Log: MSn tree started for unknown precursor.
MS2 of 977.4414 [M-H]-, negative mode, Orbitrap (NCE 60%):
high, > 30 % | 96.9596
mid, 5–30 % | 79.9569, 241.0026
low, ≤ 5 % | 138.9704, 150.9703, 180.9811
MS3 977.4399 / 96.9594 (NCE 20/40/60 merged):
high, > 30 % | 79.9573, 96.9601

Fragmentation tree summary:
C46H73O20S-, minus C46H72O16 gives HO4S-
Q: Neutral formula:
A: C46H74O20S
Q: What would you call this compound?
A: Bacopaside I
Q: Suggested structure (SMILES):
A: CC(C)=CC1COC23CC4(CO2)C(CCC2C5(C)CCC(OC6OCC(O)C(OC7OC(COS(=O)(=O)O)C(O)C(O)C7O)C6OC6OC(CO)C(O)C6O)C(C)(C)C5CCC24C)C3C1(C)O
